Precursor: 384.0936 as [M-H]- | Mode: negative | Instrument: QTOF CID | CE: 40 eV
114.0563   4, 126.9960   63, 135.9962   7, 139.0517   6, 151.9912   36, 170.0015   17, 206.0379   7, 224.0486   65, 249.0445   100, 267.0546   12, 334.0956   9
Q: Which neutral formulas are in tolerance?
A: C17H18ClF2N3O3 (+1.0 ppm), C13H17ClFN9S (+2.2 ppm), C12H22Cl2FN7S (-2.5 ppm), C15H17F2N5O3S (-3.0 ppm), C13H14F3N9S (-9.4 ppm); 142 CHNOPSFCl formulas within 10 ppm
Q: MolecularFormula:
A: C17H18ClF2N3O3
Q: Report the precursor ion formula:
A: C17H17ClF2N3O3-
Q: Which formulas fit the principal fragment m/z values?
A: 334.0956 C16H17ClN3O3-, 224.0486 C11H11ClNO2-, 206.0379 C11H9ClNO-, 170.0015 C7H5ClNO2-
Q: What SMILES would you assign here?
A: CC(C)C(NC(=O)c1cc(Cl)ccc1OC(F)F)c1nc(C2CC2)no1
